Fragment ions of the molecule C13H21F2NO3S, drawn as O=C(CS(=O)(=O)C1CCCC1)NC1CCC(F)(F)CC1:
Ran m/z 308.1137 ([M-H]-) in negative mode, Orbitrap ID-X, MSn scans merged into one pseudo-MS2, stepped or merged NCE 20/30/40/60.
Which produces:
m/z (Th)  Abundance Ion
78.9857   1.00      CH3O2S-
63.9623   0.69      O2S-
147.0480  0.54      C6H11O2S-
308.1137  0.30      C13H20F2NO3S-
156.0829  0.08      C8H11FNO-
77.9781   0.06      CH2O2S-
176.0890  0.04      C8H12F2NO-
84.0454   0.03      C4H6NO-
58.0296   0.02      C2H4NO-
